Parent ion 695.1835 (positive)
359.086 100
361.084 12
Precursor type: [2M+Na]+. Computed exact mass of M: 336.0966. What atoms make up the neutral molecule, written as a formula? C16H20N2O2S2. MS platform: Bruker timsTOF Pro 2. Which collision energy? 20/40/60 eV combined. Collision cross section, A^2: 254.6.
